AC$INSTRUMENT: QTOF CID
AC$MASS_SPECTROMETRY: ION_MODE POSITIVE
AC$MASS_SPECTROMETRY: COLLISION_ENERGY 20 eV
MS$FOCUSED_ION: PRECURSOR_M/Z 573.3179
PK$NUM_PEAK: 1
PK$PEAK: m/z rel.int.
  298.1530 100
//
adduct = [2M+Na]+
neutral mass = 275.1634
formula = C15H21N3O2
